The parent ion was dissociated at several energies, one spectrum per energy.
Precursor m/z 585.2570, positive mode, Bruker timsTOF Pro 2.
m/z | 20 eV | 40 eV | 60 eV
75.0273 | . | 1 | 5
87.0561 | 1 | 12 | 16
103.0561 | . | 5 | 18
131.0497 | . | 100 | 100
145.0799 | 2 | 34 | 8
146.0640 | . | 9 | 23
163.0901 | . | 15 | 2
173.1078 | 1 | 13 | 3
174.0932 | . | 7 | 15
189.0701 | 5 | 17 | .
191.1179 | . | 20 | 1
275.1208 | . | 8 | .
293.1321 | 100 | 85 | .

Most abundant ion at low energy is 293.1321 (C15H21N2O2S+); at high energy it is 131.0497 (C9H7O+).
Question: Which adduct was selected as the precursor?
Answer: [2M+H]+
Question: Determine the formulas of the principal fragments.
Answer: 293.1321 C15H21N2O2S+, 191.1179 C11H15N2O+, 174.0932 C8H16NOS+, 173.1078 C11H13N2+, 163.0901 C6H15N2OS+, 146.0640 C6H12NOS+, 145.0799 C6H13N2S+, 131.0497 C9H7O+
Question: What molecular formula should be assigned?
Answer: C15H20N2O2S
Question: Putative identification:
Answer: 1-[2-(methylsulfanyl)propanoyl]-7-phenyl-1,4-diazepan-5-one
Question: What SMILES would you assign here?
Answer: CSC(C)C(=O)N1CCNC(=O)CC1c1ccccc1
